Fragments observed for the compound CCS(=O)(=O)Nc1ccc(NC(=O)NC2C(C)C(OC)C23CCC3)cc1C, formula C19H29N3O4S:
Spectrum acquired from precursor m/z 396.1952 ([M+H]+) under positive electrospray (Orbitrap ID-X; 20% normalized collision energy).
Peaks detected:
Major: [107.085,124.112,156.138,396.195]
Moderate: [79.054,121.076,139.111,149.060]
